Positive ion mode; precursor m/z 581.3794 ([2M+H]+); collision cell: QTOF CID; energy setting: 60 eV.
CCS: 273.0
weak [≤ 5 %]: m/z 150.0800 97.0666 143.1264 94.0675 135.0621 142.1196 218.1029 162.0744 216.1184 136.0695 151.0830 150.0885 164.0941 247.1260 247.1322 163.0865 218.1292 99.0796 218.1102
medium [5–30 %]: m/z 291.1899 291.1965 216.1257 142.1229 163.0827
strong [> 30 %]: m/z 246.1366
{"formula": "C14H22N6O", "smiles": "Cc1nnc2ccc(NCC3(N(C)C)CCOCC3)nn12"}
